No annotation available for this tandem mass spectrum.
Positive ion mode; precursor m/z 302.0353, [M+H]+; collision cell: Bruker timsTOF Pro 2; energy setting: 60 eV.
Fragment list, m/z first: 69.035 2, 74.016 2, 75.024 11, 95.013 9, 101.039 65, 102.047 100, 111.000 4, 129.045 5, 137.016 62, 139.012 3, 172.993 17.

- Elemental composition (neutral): C13H13Cl2NO3
- Annotated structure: O=C(O)C1(C(=O)NCCc2ccc(Cl)cc2Cl)CC1
